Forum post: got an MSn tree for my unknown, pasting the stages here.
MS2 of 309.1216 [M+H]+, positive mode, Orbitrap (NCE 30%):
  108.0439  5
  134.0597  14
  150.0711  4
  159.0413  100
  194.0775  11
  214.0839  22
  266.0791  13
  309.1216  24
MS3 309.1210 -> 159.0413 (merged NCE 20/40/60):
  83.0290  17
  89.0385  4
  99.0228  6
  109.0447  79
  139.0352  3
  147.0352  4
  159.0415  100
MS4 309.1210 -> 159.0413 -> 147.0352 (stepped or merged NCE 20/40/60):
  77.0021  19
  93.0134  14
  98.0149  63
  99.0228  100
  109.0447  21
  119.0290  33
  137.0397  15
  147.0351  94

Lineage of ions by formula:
C16H16F3N2O+ -(C8H10N2O)-> C8H6F3+
{"formula": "C16H15F3N2O", "smiles": "FC(F)(F)c1ccccc1CN1CC(Oc2ccncc2)C1", "name": "4-[(1-{[2-(trifluoromethyl)phenyl]methyl}azetidin-3-yl)oxy]pyridine"}
